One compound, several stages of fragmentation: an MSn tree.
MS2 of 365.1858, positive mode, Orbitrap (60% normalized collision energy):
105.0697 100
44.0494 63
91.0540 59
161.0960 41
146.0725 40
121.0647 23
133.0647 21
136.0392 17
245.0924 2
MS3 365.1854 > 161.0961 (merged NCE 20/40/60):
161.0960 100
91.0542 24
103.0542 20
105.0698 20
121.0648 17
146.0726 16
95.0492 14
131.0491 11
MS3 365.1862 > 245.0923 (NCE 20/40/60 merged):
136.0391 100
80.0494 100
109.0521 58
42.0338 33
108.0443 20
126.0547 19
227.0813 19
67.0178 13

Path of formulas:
C22H25N2O3+ -(C11H12N2O2)-> C11H13O+
Precursor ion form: [M+H]+
Give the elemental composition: C22H24N2O3
Assigned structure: COc1ccccc1C1(CNC(=O)C2CN(C)C(=O)c3ccccc32)CC1
